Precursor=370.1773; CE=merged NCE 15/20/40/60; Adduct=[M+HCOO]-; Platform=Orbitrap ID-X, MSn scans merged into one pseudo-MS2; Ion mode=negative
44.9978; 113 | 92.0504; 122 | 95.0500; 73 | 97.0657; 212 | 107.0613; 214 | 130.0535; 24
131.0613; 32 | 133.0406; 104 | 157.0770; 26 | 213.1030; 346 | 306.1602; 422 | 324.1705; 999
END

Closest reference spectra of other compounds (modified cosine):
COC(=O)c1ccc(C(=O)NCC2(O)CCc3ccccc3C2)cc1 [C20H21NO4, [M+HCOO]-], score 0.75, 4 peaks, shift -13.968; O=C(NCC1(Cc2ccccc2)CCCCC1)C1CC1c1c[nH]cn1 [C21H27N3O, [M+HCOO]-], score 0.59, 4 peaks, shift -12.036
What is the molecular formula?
C19H23N3O2
What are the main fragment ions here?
324.1705 C19H22N3O2-; 306.1602 C19H20N3O-; 213.1030 C13H13N2O-; 107.0613 C6H7N2-; 97.0657 C6H9O-
Superclass/class:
Benzenoids > Benzene and substituted derivatives > Anilides
Which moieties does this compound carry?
amide; aniline nitrogen; benzene ring
Tentative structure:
Nc1ccccc1NC(=O)CCCCCC(=O)Nc1ccccc1
